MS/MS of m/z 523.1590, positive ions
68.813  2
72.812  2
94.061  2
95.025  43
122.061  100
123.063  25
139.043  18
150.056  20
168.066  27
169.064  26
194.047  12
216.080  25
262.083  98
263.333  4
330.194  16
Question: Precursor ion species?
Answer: [2M+H]+
Question: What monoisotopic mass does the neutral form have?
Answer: 261.0750
Question: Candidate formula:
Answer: C12H11N3O4
Question: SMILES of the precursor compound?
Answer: C1(C(=O)O)c2ccoc2CCN1C(=O)c1cn[nH]c1
Question: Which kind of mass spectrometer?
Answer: Bruker timsTOF Pro 2
Question: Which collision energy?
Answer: 40 eV
Question: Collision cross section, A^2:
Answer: 218.1
